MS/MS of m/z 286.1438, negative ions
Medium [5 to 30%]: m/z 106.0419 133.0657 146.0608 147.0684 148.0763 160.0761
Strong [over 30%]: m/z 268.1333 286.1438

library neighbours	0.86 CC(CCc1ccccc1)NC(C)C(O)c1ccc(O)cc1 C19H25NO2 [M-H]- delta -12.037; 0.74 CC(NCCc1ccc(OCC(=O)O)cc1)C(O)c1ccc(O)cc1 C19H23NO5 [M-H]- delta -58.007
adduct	[M-H]-
formula	C17H21NO3
neutral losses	H2O (water) to 268.1333
rdbe	8
class	Benzenoids > Benzene and substituted derivatives > Phenethylamines
smiles	CC(NCCc1ccc(O)cc1)C(O)c1ccc(O)cc1
name	ritodrine
instrument	Orbitrap ID-X
collision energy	merged NCE 20/30/60
